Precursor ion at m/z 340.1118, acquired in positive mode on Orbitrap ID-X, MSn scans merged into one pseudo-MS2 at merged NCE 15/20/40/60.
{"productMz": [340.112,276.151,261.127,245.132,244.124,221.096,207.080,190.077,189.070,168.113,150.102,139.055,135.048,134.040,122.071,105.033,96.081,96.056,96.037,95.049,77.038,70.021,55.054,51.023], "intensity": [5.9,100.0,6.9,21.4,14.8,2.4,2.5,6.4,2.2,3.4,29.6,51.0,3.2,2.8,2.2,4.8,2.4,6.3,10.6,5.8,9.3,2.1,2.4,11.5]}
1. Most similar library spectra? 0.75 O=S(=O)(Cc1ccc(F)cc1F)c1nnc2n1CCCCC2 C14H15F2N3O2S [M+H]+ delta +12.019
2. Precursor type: [M+H]+
3. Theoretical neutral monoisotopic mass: 339.1053
4. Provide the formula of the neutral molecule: C15H18FN3O3S
5. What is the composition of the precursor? C15H19FN3O3S+
6. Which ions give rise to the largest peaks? 139.055 C8H8FO+, 105.033 C7H5O+, 96.056 C4H6N3+, 96.037 C6H5F+, 77.038 C6H5+
7. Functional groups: sulfone; methoxy; benzene ring; aryl fluoride
8. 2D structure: COc1ccc(CS(=O)(=O)c2nnc3n2CCCCC3)cc1F
